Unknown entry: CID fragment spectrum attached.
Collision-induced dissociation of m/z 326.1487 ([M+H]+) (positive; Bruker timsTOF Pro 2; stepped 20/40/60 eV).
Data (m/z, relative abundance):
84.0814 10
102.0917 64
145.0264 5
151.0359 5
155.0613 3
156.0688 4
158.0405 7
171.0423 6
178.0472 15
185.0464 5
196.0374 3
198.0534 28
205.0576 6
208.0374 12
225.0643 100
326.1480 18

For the [M+H]+ case the neutral comes to 326.1487 - 1.0073 = 325.1414 Da.
Candidates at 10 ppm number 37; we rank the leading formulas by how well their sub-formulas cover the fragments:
C16H18F3N3O +3.8 ppm, 98%
C14H15N9O +4.5 ppm, 95%
C11H24FN5OS2 +2.4 ppm, 93%
C10H20FN5O6 +5.1 ppm, 93%
C16H18F3N3O accounts for the largest share of fragment intensity and is selected (+3.8 ppm, RDBE 8).
Fragment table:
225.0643 C11H8F3N2+, loss of C5H11NO
208.0374 C11H5F3N+, loss of C5H14N2O
205.0576 C11H7F2N2+, loss of C5H12FNO
156.0688 C10H8N2+, loss of C6H11F3NO
145.0264 C7H4F3+, loss of C9H15N3O
102.0917 C5H12NO+, loss of C11H7F3N2
84.0814 C5H10N+, loss of C11H9F3N2O
Structural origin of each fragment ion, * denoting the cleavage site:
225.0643 *Cc1c[nH]nc1-c1ccc(C(F)(F)F)cc1
156.0688 *Cc1c[nH]nc1-c1ccc(*)cc1
145.0264 *c1ccc(C(F)(F)F)cc1
102.0917 *NC1CCC(O)C1
Match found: C16H18F3N3O / OC1CCC(NCc2c[nH]nc2-c2ccc(C(F)(F)F)cc2)C1
